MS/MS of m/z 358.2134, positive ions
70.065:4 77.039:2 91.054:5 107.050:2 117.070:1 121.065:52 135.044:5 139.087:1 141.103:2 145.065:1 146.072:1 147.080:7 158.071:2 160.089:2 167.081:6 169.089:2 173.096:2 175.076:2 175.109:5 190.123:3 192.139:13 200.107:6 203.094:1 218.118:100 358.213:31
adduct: [M+H]+
neutral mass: 357.2052
formula: C20H27N3O3
fragments: 218.118 C13H16NO2+; 192.139 C12H18NO+; 121.065 C8H9O+
smiles: COc1ccc(CC2CCCN2C(=O)NC2CCN(C3CC3)C2=O)cc1
instrument: Bruker timsTOF Pro 2
collision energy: 20/40/60 eV combined
ccs: 182.1
